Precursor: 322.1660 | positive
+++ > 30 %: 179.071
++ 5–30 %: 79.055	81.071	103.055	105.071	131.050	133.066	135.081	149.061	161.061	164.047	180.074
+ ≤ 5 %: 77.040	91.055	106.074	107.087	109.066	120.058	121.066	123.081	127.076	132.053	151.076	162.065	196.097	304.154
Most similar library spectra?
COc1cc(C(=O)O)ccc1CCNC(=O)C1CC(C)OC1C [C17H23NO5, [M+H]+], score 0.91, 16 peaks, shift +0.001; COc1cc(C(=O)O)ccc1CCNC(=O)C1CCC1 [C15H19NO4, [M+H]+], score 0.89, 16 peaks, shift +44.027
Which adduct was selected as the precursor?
[M+H]+
Give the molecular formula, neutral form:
C17H23NO5
Top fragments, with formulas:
179.071 C10H11O3+, 161.061 C10H9O2+, 149.061 C9H9O2+, 135.081 C9H11O+, 105.071 C8H9+, 103.055 C8H7+, 81.071 C6H9+, 79.055 C6H7+
Which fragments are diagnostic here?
77.040 = phenyl
Structure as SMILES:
COc1cc(C(=O)O)ccc1CCNC(=O)C1CCOC(C)C1
Identified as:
3-methoxy-4-{2-[(2-methyloxan-4-yl)formamido]ethyl}benzoic acid
MS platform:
Bruker timsTOF Pro 2
Collision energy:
40 eV
Collision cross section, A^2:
175.6
